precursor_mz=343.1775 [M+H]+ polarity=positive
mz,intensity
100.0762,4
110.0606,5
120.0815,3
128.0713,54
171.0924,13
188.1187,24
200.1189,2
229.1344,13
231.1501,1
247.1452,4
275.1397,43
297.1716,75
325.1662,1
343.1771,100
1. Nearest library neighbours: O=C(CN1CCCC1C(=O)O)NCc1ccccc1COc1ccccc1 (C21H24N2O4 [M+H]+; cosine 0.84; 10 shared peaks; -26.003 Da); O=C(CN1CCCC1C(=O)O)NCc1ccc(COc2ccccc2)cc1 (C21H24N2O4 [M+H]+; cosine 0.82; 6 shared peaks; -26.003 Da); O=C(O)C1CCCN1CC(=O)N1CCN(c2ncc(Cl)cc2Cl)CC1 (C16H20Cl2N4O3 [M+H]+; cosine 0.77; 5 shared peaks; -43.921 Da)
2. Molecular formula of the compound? C18H22N4O3
3. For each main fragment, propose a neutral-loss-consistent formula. 297.1716 C17H21N4O+, 275.1397 C15H19N2O3+, 229.1344 C14H17N2O+, 188.1187 C11H14N3+, 171.0924 C11H11N2+, 128.0713 C6H10NO2+, 110.0606 C6H8NO+, 100.0762 C5H10NO+
4. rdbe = 10
5. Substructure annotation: carboxylic acid; amide; tertiary amine; benzene ring; pyrrolidine; pyrazole
6. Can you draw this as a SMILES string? O=C(CN1CCCC1C(=O)O)NCc1ccccc1Cn1cccn1
7. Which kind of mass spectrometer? Bruker timsTOF Pro 2
8. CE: 20 eV
